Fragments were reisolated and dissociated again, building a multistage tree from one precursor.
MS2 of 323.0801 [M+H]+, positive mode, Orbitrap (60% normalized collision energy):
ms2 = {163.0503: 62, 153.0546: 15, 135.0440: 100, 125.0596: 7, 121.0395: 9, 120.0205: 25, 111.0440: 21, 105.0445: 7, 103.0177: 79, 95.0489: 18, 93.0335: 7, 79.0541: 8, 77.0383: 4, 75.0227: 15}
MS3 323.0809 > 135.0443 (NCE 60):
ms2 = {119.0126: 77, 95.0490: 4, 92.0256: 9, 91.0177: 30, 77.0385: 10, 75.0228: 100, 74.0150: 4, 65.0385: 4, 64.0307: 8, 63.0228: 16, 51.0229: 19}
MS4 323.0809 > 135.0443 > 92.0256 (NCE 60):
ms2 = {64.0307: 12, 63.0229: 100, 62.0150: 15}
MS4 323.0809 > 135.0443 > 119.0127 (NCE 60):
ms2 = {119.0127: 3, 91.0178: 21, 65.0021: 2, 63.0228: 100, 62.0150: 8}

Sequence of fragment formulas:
C13H15N4O4S+ -(C5H8N4O2S)-> C8H7O2+ -(C2H3O)-> C6H4O+
C13H15N4O4S+ -(C5H8N4O2S)-> C8H7O2+ -(CH4)-> C7H3O2+
1. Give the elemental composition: C13H14N4O4S
2. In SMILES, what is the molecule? COC(=O)c1ccc(S(=O)(=O)N2CC(n3ccnn3)C2)cc1
